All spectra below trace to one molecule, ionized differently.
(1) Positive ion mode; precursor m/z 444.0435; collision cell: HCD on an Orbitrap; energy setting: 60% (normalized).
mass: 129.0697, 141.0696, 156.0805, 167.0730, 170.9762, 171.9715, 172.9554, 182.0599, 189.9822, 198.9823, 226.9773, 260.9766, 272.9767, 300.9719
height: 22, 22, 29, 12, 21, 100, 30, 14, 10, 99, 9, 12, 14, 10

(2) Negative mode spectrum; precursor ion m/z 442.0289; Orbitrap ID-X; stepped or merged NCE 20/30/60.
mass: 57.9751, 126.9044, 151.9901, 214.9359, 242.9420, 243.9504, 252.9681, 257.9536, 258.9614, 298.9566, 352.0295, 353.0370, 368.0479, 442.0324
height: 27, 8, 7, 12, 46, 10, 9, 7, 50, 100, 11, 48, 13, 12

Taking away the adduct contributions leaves 443.0362 from 444.0435 as [M+H]+; 443.0362 from 442.0289 as [M-H]-.
1. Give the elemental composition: C20H15Cl2N5OS
2. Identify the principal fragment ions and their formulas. from the [M-H]- precursor, 298.9566 C10H5Cl2N4OS-, 258.9614 C8H5Cl2N4S-, 243.9504 C8H4Cl2N3S-, 57.9751 CNS-
3. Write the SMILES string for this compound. Nn1c(SCC(=O)Nc2ccc3ccccc3c2)nnc1-c1ccc(Cl)c(Cl)c1
